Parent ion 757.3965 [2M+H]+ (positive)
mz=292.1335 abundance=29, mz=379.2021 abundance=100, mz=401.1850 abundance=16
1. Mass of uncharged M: 378.1943
2. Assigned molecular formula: C23H26N2O3
3. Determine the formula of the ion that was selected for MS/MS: C46H53N4O6+
4. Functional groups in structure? amide; benzene ring; morpholine
5. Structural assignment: Cc1ccc(C(=O)N2CCOCC2)cc1NC(=O)C1(c2ccccc2)CCC1
6. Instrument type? Bruker timsTOF Pro 2
7. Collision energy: 40 eV
8. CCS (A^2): 266.8
